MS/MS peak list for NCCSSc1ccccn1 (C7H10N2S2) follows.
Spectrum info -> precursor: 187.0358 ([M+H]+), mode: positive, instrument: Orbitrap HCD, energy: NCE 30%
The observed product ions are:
Big peaks [30-100%] at m/z 141.9780 [C5H4NS2+].
Mid-size peaks [5-30%] at m/z 143.9937 [C5H6NS2+], 112.0215 [C5H6NS+], 76.0214 [C2H6NS+].
Small peaks [0-5%] at m/z 170.0096 [C7H8NS2+].
